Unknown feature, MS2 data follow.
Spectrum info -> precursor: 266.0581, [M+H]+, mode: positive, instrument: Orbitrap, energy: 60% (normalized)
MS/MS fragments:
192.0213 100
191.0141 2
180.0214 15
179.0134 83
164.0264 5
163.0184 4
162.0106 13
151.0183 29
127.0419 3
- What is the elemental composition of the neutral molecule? C13H12ClNO3
- Which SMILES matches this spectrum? CCOC(=O)COc1ccc(Cl)c2cccnc12
